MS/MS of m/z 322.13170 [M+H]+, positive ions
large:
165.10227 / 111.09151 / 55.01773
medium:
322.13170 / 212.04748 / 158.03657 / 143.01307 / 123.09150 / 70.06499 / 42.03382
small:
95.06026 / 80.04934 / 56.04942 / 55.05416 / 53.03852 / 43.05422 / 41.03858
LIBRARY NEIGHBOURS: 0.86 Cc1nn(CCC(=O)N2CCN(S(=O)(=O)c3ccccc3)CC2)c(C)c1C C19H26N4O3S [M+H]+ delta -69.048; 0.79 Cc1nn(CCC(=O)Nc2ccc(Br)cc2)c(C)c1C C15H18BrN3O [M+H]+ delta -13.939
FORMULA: C16H20ClN3O2
FRAGMENTS: 212.04748 C10H11ClNO2+, 165.10227 C9H13N2O+, 158.03657 C7H9ClNO+, 143.01307 C9H3O2+, 123.09150 C7H11N2+, 111.09151 C6H11N2+, 55.01773 C3H3O+, 42.03382 C2H4N+
SMILES: COc1ccc(Cl)cc1NC(=O)CCn1nc(C)c(C)c1C
INSTRUMENT: Orbitrap ID-X, MSn scans merged into one pseudo-MS2
COLLISION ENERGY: merged NCE 20/30/40/60
